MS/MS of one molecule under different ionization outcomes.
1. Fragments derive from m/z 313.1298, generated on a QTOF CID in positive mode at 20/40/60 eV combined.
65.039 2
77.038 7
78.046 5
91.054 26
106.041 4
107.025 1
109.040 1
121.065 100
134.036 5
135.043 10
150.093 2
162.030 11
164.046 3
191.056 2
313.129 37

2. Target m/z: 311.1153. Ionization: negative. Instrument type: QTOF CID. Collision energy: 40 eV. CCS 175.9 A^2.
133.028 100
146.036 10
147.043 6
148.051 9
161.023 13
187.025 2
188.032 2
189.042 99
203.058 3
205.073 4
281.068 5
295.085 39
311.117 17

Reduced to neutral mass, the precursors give 312.1225 from 313.1298 as [M+H]+; 312.1226 from 311.1153 as [M-H]-.
FORMULA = C16H16N4O3
FRAGMENTS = from the [M-H]- precursor, 295.085 C15H11N4O3-; 281.068 C14H9N4O3-; 205.073 C9H9N4O2-; 189.042 C8H5N4O2-; 146.036 C7H4N3O-
SMILES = O=C(c1cnc2[nH]c(=O)[nH]c2c1)N(C)Cc1cccc(OC)c1
